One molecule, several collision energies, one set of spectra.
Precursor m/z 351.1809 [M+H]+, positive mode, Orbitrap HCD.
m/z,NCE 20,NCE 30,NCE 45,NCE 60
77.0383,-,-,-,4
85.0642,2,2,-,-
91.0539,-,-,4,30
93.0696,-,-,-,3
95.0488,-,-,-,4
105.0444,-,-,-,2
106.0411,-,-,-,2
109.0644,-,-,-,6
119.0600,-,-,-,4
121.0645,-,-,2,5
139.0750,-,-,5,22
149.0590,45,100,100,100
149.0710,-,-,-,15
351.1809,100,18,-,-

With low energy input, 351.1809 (C20H23N4O2+) is the prominent product ion; with high energy input, 149.0590 (C9H9O2+) is.
FORMULA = C20H22N4O2
SMILES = C1CN(C(=O)c2ccc(C)c(OC)c2)CC1c1nc2cccnc2n1C
NAME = 1-(3-METHOXY-4-METHYLBENZOYL)-3-{3-METHYL-3H-IMIDAZO[4,5-B]PYRIDIN-2-YL}PYRROLIDINE
